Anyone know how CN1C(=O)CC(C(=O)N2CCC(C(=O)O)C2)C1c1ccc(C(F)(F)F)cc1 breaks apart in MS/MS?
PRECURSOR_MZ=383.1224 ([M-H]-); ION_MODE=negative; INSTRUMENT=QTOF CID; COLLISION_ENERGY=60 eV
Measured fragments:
strong (>30%): 98.025 145.046 165.053
medium (5-30%): 70.030 125.040 171.094 182.062 185.059
